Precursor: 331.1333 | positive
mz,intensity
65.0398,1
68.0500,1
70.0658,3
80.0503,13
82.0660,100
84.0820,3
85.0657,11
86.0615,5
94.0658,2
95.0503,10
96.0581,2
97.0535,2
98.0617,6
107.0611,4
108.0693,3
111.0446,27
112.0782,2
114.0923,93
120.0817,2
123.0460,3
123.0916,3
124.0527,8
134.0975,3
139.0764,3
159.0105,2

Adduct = [M+H]+
Formula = C14H22N2O5S
Precursor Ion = C14H23N2O5S+
Groups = amide; methoxy; sulfonamide; pyrrolidine; furan
Smiles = CNC(=O)C1(COC)CCCN1S(=O)(=O)c1cc(C)oc1C
Name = 1-[(2,5-dimethylfuran-3-yl)sulfonyl]-2-(methoxymethyl)-N-methylpyrrolidine-2-carboxamide
Instrument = Bruker timsTOF Pro 2
Collision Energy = 60 eV
Ccs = 170.6
